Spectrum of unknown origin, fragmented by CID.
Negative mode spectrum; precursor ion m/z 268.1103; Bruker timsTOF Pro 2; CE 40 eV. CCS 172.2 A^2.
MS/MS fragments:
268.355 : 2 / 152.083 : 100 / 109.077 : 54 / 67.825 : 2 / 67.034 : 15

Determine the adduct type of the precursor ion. [M-H]-
Fragment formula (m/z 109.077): C6H9N2-
Which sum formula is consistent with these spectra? C12H16FN3O3
Does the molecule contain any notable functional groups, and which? carboxylic acid; amide; pyrrolidine; pyrazole
SMILES: CCCn1cc(C(=O)N2CCC(F)(C(=O)O)C2)cn1
